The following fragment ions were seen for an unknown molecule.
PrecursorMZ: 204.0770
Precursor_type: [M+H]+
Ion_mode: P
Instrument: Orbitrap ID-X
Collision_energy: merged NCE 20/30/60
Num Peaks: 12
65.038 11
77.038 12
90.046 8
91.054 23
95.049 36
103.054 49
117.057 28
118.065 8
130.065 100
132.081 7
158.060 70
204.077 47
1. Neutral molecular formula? C10H9N3O2
2. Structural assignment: Cc1ccc(-n2cc(C(=O)O)nn2)cc1
